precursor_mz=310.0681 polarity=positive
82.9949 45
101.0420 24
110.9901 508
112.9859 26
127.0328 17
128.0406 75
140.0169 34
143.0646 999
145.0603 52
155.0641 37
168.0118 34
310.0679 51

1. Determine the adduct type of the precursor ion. [M+H]+
2. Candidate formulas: C13H15N3O2S2 (+0.8 ppm), C10H19ClF3NS2 (+2.8 ppm), C7H18Cl2FN5OS (+4.9 ppm), C12H12ClN5O3 (-6.6 ppm), C10H17Cl2N5S (+8.6 ppm); 67 CHNOPSFCl formulas within 10 ppm
3. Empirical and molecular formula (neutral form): C13H15N3O2S2
4. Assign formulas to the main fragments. 143.0646 C6H11N2S+; 128.0406 C5H8N2S+; 110.9901 C5H3OS+
5. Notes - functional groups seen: amide; thiophene; thiazole
6. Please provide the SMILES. CCc1nc(NC(=O)CNC(=O)c2ccsc2)sc1C
7. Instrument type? Bruker timsTOF Pro 2
8. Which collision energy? 20/40/60 eV combined
9. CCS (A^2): 171.8
